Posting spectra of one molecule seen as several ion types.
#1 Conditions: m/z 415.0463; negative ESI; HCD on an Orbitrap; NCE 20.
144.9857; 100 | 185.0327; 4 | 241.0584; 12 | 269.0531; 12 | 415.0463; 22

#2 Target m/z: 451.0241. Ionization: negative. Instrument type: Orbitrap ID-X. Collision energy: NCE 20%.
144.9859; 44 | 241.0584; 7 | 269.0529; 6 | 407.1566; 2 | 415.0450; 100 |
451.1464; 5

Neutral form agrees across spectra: 416.0536 from 415.0463 as [M-H]-; 416.0547 from 451.0241 as [M+Cl]-.
Formula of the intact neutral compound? C18H13ClF4N2O3
Assigned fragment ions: from the [M-H]- precursor, 185.0327 C8H4F3N2-; 144.9857 C6H3ClFO-
Output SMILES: CC(O)(COc1ccc(Cl)c(F)c1)C(=O)Nc1ccc(C#N)c(C(F)(F)F)c1
Name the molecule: S-23
